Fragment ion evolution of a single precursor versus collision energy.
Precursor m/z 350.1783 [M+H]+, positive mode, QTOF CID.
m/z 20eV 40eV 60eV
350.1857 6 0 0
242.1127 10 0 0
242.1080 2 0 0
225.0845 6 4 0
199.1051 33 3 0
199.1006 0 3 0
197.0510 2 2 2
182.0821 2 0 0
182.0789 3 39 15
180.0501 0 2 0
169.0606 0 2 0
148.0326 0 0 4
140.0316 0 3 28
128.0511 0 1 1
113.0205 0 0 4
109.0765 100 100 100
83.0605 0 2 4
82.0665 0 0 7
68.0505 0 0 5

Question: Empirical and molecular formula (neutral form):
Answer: C17H21F2N5O
Question: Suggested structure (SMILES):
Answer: CC(NC(=O)NC1CCN(c2ccc(F)cc2F)C1)c1cnn(C)c1
